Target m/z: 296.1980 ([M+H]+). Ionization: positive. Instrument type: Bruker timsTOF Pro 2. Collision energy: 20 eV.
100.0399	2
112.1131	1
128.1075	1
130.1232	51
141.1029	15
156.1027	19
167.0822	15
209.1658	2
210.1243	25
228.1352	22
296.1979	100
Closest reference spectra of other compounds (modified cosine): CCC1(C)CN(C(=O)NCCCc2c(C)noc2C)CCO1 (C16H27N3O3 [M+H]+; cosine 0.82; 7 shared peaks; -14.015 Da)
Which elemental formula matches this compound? C15H25N3O3
PRECURSOR_FORMULA: C15H26N3O3+
Report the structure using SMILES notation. CCC1(C)CN(C(=O)Nc2cc(C(C)(C)C)on2)CCO1
